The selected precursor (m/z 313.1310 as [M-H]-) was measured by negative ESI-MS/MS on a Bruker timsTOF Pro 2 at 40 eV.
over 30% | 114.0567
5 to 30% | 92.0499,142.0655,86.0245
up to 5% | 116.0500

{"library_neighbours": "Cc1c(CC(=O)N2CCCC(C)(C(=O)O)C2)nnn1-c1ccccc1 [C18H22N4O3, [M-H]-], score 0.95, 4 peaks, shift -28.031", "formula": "C16H18N4O3", "fragments": "114.0567 C5H8NO2-; 92.0499 C6H6N-; 86.0245 C3H4NO2-", "rdbe": "10", "smiles": "Cc1c(CC(=O)N(CC(=O)O)C2CC2)nnn1-c1ccccc1"}
